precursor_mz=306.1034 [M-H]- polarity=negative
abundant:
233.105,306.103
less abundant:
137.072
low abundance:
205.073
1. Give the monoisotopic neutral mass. 307.1103
2. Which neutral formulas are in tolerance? C13H14F5N3 (-0.4 ppm), C13H17N5O2S (+1.2 ppm), C10H15F2N5O4 (+4.8 ppm), C7H19F2N5O4S (-6.2 ppm), C20H18ClN (-6.8 ppm); 40 CHNOPSFCl formulas within 10 ppm
3. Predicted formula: C13H17N5O2S
4. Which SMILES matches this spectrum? CCn1cc(C2OCCC2C(=O)Nc2nnc(C)s2)cn1
5. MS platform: Bruker timsTOF Pro 2
6. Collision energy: 20/40/60 eV combined
7. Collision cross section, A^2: 174.9
